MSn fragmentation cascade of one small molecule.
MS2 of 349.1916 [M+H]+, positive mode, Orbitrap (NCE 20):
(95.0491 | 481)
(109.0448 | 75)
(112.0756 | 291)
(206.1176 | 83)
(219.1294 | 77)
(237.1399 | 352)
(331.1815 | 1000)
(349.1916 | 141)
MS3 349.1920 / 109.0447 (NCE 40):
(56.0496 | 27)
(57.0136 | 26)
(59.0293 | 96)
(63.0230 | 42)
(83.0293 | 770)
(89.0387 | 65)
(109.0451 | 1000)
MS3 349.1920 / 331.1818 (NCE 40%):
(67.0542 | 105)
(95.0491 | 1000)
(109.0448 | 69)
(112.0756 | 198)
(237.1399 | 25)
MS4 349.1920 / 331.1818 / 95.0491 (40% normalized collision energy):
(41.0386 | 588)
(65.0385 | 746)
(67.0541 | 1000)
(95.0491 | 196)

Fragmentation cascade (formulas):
C19H26FN2O3+, minus C12H20N2O3 gives C7H6F+
C19H26FN2O3+, minus H2O gives C19H24FN2O2+, minus C13H17FN2O gives C6H7O+
Neutral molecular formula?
C19H25FN2O3
SMILES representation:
O=C(NCc1ccc(F)cc1)C1CCN(C(=O)C2(O)CCCC2)CC1
Give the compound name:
N-[(4-fluorophenyl)methyl]-1-(1-hydroxycyclopentanecarbonyl)piperidine-4-carboxamide
